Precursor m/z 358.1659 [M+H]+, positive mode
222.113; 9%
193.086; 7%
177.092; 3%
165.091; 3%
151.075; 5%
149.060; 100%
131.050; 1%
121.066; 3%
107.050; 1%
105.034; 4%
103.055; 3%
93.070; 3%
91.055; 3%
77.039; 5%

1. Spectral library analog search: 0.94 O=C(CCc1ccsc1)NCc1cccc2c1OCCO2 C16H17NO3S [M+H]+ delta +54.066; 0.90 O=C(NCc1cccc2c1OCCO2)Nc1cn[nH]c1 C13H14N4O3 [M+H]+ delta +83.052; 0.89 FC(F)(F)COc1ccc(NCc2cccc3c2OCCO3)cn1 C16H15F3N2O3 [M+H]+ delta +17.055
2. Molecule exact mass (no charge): 357.1576
3. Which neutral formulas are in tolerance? C11H25F2N7S2 (+1.5 ppm), C20H23NO5 (+2.8 ppm), C15H32ClNO2S2 (+6.5 ppm), C17H25ClFN3O2 (-9.3 ppm); 54 CHNOPSFCl formulas within 10 ppm
4. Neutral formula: C20H23NO5
5. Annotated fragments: 222.113 C12H16NO3+; 193.086 C11H13O3+; 151.075 C9H11O2+; 149.060 C9H9O2+; 77.039 C6H5+
6. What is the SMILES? COc1cc(CCC(=O)NCc2ccc3c(c2)OCCO3)cc(OC)c1
7. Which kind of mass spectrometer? Bruker timsTOF Pro 2
8. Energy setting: 20/40/60 eV combined
